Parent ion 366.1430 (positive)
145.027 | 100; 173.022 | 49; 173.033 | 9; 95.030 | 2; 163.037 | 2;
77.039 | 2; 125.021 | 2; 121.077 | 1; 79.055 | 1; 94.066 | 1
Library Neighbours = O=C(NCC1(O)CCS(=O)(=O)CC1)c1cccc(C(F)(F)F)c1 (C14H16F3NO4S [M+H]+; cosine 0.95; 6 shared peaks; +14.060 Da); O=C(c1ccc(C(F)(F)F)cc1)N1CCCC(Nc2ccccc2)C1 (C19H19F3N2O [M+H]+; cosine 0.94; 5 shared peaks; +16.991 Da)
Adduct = [M+H]+
Neutral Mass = 365.1351
Candidate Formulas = C15H28ClN3OS2 (-1.4 ppm), C18H18F3N3O2 (+1.7 ppm), C11H21FN7O4P (-5.3 ppm), C11H15F4N9O (+5.9 ppm); 88 CHNOPSFCl formulas within 10 ppm
Formula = C18H18F3N3O2
Smiles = CCc1nnc(C23CCC2CCN3C(=O)c2cccc(C(F)(F)F)c2)o1
Instrument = Bruker timsTOF Pro 2
Collision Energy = 60 eV
Ccs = 185.1
